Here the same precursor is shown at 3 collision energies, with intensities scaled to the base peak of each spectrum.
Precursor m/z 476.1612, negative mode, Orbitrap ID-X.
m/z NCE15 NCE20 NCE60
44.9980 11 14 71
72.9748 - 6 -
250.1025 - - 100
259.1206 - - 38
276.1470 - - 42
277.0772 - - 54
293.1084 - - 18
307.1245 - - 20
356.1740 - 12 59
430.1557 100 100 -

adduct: [M+HCOO]-
fragments: 430.1557 C20H24N5O4S-; 307.1245 C14H19N4O2S-; 259.1206 C13H15N4O2-
formula: C20H25N5O4S
smiles: Cn1c(=O)c2c(SCC(=O)NCc3ccco3)nc(CC(C)(C)C)nc2n(C)c1=O
